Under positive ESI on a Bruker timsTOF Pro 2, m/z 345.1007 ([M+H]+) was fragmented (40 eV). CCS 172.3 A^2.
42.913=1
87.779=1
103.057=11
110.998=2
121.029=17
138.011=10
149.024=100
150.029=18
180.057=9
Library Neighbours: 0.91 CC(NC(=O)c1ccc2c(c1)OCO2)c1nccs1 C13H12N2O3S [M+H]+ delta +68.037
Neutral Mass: 344.0928
Formula: C18H17ClN2O3
Fragments: 149.024 C8H5O3+, 138.011 C7H5ClN+, 121.029 C7H5O2+
Smiles: O=C(NC1CCN(c2cccc(Cl)c2)C1)c1cccc2c1OCO2
